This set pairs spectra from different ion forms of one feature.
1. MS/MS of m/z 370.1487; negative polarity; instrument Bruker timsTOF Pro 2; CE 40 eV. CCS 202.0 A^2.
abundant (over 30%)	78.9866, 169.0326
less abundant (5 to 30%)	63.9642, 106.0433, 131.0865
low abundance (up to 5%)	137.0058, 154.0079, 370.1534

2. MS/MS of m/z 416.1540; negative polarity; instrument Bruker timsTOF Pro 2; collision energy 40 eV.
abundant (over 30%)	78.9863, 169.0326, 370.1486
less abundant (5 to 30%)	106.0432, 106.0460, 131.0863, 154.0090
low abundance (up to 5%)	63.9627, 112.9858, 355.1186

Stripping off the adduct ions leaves 371.1560 from 370.1487 as [M-H]-, 371.1558 from 416.1540 as [M+HCOO]-.
formula: C21H25NO3S
fragments: from the [M+HCOO]- precursor, 370.1486 C21H24NO3S-; 169.0326 C8H9O2S-; 154.0090 C7H6O2S-; 131.0863 C10H11-; 78.9863 CH3O2S-
smiles: Cc1ccc(C(=O)NC(C)c2ccc3c(c2)CCCC3)cc1S(C)(=O)=O
